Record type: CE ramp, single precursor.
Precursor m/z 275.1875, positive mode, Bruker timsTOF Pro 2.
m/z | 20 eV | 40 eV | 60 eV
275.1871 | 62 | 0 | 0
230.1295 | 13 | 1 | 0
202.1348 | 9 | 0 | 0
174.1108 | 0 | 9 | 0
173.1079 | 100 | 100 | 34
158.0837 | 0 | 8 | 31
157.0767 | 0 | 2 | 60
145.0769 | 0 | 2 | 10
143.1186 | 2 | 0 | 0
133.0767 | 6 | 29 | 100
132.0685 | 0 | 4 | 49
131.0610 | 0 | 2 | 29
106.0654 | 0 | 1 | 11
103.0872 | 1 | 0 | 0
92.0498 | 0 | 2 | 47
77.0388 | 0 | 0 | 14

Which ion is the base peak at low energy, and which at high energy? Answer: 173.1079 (C11H13N2+) and 133.0767 (C8H9N2+), respectively.
Fragmented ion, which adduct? [M+H]+
Assign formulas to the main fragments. 230.1295 C13H16N3O+, 173.1079 C11H13N2+, 158.0837 C10H10N2+, 157.0767 C10H9N2+, 133.0767 C8H9N2+, 132.0685 C8H8N2+, 131.0610 C8H7N2+, 77.0388 C6H5+
Which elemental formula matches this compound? C15H22N4O
Q: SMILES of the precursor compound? CN(C)CC(=O)NC(C)(C)c1nc2ccccc2n1C
